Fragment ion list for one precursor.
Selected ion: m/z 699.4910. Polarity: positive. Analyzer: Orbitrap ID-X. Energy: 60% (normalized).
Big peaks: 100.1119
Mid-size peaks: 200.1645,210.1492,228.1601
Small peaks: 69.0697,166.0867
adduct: [M+NH4]+
neutral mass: 681.4564
precursor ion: C36H67N4O9+
formula: C36H63N3O9
rdbe: 7
class: Organic acids and derivatives > Peptidomimetics > Depsipeptides
groups: lactone, lactam
name: Enniatin A
smiles: CCC(C)C1C(=O)OC(C(C)C)C(=O)N(C)C(C(C)CC)C(=O)OC(C(C)C)C(=O)N(C)C(C(C)CC)C(=O)OC(C(C)C)C(=O)N1C
